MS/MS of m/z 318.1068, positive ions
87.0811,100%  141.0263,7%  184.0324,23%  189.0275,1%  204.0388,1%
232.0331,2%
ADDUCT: [M+H]+
CANDIDATE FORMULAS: C13H14F3N3O3 (+2.5 ppm), C19H15N3S (+2.7 ppm), C17H17FNO2P (+4.5 ppm), C11H14ClF2N7 (+8.8 ppm), C10H23NO6S2 (+9.0 ppm); 52 CHNOPSFCl formulas within 10 ppm
FORMULA: C13H14F3N3O3
PRECURSOR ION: C13H15F3N3O3+
SMILES: CCC(C)(OC)c1nc(-c2ccc(C(F)(F)F)[nH]c2=O)no1
INSTRUMENT: Bruker timsTOF Pro 2
COLLISION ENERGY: 40 eV
CCS: 165.8
